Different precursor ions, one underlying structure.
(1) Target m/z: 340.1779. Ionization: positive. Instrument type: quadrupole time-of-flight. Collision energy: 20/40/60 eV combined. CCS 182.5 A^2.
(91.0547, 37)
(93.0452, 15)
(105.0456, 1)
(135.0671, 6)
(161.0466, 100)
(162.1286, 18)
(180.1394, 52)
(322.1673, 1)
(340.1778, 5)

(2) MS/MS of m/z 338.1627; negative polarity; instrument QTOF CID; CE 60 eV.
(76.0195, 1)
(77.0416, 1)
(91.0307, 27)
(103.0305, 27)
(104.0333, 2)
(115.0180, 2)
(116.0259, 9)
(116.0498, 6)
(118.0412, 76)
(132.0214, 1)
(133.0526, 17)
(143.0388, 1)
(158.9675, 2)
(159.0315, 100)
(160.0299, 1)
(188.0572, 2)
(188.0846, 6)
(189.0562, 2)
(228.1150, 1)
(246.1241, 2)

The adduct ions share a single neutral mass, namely 339.1706 from 340.1779 as [M+H]+, 339.1700 from 338.1627 as [M-H]-.
1. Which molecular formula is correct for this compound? C18H21N5O2
2. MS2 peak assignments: from the [M-H]- precursor, 159.0315 C7H3N4O-, 133.0526 C6H5N4-, 118.0412 C6H4N3-, 103.0305 C6H3N2-, 91.0307 C5H3N2-
3. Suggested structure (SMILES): CC(C)(O)CN(Cc1ccccc1)C(=O)Nc1nnc2ccccn12
